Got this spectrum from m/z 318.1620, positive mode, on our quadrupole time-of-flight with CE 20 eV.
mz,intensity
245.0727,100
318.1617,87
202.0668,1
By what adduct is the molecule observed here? [M+H]+. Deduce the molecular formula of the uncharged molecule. C17H20FN3O2. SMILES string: CCN(CC)C(=O)NCc1ccc(Oc2ccc(F)cc2)nc1.
